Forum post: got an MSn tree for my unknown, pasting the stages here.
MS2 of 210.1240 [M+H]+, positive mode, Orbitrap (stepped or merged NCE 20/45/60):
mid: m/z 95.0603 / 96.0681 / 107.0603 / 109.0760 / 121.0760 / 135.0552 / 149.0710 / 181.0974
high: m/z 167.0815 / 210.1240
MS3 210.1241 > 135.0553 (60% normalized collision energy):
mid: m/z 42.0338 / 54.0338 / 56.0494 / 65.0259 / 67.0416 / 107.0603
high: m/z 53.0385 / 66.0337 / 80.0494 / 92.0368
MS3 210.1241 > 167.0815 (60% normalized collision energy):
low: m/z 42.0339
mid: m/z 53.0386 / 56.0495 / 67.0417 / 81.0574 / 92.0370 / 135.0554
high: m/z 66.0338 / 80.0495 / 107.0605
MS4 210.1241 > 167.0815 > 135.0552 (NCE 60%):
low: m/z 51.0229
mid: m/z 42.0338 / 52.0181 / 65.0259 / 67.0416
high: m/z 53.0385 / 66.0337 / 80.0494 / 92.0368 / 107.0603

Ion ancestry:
C10H16N3O2+ -(C3H9NO)-> C7H7N2O+
C10H16N3O2+ -(C2H5N)-> C8H11N2O2+ -(CH4O)-> C7H7N2O+
Q: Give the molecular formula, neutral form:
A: C10H15N3O2
Q: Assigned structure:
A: COC(=O)C1CNCC1c1cncn1C
